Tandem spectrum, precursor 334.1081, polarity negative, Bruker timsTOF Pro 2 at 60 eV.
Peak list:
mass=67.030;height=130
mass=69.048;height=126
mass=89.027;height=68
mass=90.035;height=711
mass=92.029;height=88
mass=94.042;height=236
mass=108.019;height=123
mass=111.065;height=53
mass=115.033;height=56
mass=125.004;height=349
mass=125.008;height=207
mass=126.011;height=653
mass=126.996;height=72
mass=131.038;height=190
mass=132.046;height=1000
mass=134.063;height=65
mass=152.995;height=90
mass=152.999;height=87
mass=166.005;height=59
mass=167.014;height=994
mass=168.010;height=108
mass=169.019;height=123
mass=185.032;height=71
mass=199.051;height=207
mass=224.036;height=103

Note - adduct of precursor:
[M-H]-
Monoisotopic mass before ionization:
335.1149
Candidate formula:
C15H18ClN5O2
Which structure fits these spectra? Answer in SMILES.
CCn1ncnc1C(C)NC(=O)c1ccc(NC(C)=O)c(Cl)c1
Proposed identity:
3-chloro-4-acetamido-N-[1-(1-ethyl-1H-1,2,4-triazol-5-yl)ethyl]benzamide
